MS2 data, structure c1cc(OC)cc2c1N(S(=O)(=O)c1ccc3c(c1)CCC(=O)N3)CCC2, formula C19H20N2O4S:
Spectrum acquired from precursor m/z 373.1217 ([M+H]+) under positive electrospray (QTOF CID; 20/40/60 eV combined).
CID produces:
# Ion m/z,Relative intensity
105.0568,7
118.0642,4
119.0730,4
129.0584,5
146.0598,4
147.0681,100
148.0749,60
162.0910,22
163.0987,26
178.0889,3
212.0376,32
373.1224,72
